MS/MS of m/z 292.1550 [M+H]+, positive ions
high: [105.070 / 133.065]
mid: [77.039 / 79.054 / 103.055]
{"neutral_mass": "291.1471", "candidate_formulas": "C16H21NO4 (+2.3 ppm), C14H26FNS2 (-4.6 ppm), C17H22FNS (+7.0 ppm); 17 CHNOPSFCl formulas within 10 ppm", "formula": "C16H21NO4", "smiles": "Cc1cccc(C(=O)N(CC(=O)O)C2CCOCC2)c1C", "instrument": "Bruker timsTOF Pro 2", "collision_energy": "20/40/60 eV combined", "ccs": "165.2"}
